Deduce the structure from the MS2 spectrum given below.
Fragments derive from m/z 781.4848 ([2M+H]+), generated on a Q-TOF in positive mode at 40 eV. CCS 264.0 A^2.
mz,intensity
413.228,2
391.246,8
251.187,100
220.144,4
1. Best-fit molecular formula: C19H30N6O3
2. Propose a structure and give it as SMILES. CC(C)n1ccc(C(=O)N(C)CC2CCCN2C(=O)CN2CCCNC2=O)n1
